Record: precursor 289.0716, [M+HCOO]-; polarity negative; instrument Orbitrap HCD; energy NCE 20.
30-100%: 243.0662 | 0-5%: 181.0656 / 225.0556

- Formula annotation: C14H12O4
- Canonical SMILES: Oc1cc(O)cc(C=Cc2c(O)cccc2O)c1
- Assigned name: Gnetol
- In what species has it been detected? Gnetum ula, Gnetum montanum, Gnetum klossii, Gnetum hainanense, among others
